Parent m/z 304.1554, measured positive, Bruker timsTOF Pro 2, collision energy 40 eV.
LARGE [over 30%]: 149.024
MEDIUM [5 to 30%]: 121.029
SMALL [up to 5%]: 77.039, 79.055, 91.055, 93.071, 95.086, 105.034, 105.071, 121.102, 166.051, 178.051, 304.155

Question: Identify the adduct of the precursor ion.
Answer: [M+H]+
Question: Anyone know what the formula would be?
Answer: C17H21NO4
Question: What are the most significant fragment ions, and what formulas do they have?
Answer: 166.051 C8H8NO3+; 149.024 C8H5O3+; 121.029 C7H5O2+; 95.086 C7H11+; 93.071 C7H9+
Question: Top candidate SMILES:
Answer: C1COCCC12CCN(C(=O)c1ccc(C(=O)O)cc1)C2C
